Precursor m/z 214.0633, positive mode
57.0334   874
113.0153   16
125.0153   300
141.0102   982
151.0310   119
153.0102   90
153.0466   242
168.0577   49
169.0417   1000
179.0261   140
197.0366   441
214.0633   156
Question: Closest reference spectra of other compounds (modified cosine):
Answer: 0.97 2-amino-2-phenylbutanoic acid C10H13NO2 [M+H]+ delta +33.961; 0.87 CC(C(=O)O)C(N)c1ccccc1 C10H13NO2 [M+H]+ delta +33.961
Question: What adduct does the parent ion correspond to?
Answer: [M+H]+
Question: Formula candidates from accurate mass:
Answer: C5H9F2N3O4 (-0.4 ppm), C10H12ClNO2 (+1.7 ppm), C9H12NO3P (+2.6 ppm); 6 CHNOPSFCl formulas within 5 ppm
Question: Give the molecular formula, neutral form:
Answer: C10H12ClNO2
Question: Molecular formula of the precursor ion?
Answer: C10H13ClNO2+
Question: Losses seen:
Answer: H3N (ammonia) to 197.0366
Question: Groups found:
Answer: carboxylic acid; primary amine; benzene ring; aryl chloride
Question: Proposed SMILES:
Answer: CCC(N)(C(=O)O)c1cccc(Cl)c1
Question: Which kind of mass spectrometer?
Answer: Orbitrap ID-X
Question: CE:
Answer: NCE 15
